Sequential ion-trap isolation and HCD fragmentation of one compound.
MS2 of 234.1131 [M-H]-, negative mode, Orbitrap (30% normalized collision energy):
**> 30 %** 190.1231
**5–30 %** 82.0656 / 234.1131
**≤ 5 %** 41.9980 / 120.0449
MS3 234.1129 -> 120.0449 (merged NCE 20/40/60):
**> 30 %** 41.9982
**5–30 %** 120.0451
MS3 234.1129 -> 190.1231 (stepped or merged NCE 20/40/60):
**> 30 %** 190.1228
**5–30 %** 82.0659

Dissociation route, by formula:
C13H16NO3- -(C6H10O2)-> C7H6NO-
C13H16NO3- -(CO2)-> C12H16NO-
Which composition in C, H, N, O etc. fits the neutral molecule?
C13H17NO3
What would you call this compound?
Benzoyl-dl-leucine
Resolved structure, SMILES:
CC(C)CC(NC(=O)c1ccccc1)C(=O)O
